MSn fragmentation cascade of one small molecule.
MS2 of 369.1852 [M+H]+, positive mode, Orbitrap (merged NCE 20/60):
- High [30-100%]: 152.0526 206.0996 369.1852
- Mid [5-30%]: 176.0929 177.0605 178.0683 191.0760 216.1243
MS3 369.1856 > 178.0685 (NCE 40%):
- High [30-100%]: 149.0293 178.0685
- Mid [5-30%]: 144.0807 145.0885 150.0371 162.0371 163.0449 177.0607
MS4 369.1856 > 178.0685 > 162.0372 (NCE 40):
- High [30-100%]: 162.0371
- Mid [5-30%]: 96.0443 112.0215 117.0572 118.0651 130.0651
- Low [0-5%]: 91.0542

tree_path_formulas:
C19H25N6S+ -(C9H13N5)-> C10H12NS+ -(CH4)-> C9H8NS+
{"formula": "C19H24N6S", "smiles": "CCc1cc(N2CCCC(c3nc4c(s3)CCCC4)C2)n2ncnc2n1"}
